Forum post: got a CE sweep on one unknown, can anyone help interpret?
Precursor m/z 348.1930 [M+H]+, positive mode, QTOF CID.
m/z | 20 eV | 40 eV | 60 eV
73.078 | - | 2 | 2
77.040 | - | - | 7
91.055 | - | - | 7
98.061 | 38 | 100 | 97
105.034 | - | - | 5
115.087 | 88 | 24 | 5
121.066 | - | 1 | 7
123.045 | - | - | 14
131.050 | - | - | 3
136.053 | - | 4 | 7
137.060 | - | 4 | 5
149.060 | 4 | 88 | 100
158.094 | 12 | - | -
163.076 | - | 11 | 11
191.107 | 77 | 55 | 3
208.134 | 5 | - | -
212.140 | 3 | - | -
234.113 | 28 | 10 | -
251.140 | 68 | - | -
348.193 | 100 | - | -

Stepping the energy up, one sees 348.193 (C18H26N3O4+) lose its lead to 149.060 (C9H9O2+).
FORMULA	C18H25N3O4
SMILES	CN1CC(NC(=O)NCC(C)(C)c2ccc3c(c2)OCCO3)CC1=O
